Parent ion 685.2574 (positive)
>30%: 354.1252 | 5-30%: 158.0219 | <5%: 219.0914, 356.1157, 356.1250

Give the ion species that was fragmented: [2M+Na]+. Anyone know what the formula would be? C17H21N3O2S. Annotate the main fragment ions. 158.0219 C7H5NNaO2+. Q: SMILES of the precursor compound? Cc1nc(C2CCCN(C(=O)Cn3ccccc3=O)C2)sc1C. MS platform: Bruker timsTOF Pro 2. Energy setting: 60 eV. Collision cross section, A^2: 249.9.
